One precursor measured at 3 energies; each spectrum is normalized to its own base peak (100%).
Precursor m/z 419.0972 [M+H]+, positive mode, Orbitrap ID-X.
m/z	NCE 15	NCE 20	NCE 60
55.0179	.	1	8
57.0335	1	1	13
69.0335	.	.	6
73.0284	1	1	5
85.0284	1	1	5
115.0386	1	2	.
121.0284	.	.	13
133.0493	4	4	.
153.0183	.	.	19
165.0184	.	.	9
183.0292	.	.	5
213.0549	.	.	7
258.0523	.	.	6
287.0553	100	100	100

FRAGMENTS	287.0553 C15H11O6+; 153.0183 C7H5O4+; 57.0335 C3H5O+
FORMULA	C20H18O10
NP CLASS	Shikimates and Phenylpropanoids; Flavonoids
SMILES	O=c1c(OC2OC(CO)C(O)C2O)c(-c2ccc(O)cc2)oc2cc(O)cc(O)c12
NAME	Juglanin
